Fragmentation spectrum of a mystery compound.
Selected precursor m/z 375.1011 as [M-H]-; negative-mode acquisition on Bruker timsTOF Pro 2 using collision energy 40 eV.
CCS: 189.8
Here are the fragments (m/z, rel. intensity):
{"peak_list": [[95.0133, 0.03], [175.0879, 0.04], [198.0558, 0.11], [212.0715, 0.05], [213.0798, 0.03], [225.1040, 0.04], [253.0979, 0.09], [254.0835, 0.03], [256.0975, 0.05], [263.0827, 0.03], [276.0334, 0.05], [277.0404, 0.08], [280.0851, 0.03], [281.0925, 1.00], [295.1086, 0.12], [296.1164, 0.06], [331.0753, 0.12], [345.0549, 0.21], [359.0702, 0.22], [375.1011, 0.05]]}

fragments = 359.0702 C17H15N2O5S-, 345.0549 C16H13N2O5S-, 331.0753 C16H15N2O4S-, 276.0334 C13H10NO4S-, 175.0879 C10H11N2O-
formula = C18H20N2O5S
groups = amide; methoxy; aniline nitrogen; sulfonamide; benzene ring
smiles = COc1ccc(S(=O)(=O)Nc2cccc(C(=O)NC3CC3)c2)cc1OC
name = N-cyclopropyl-3-(3,4-dimethoxybenzenesulfonamido)benzamide
